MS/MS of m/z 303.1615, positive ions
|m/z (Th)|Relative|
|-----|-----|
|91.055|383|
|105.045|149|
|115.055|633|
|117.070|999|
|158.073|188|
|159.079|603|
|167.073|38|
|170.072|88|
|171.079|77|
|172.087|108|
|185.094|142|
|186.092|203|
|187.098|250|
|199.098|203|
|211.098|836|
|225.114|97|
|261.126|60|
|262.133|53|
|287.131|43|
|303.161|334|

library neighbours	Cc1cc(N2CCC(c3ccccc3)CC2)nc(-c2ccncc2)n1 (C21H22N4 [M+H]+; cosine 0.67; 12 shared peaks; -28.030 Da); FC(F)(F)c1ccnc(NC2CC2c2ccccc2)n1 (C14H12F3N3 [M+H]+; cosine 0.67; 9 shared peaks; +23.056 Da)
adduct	[M+H]+
formula	C19H18N4
fragments	211.098 C12H11N4+; 117.070 C9H9+; 115.055 C9H7+
diagnostic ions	91.055 = benzyl/tropylium
name	6-methyl-N-(2-phenylcyclopropyl)-2-(pyridin-4-yl)pyrimidin-4-amine
smiles	n1c(NC2CC2c2ccccc2)cc(C)nc1-c1ccncc1
instrument	Bruker timsTOF Pro 2
collision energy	40 eV
ccs	178.3
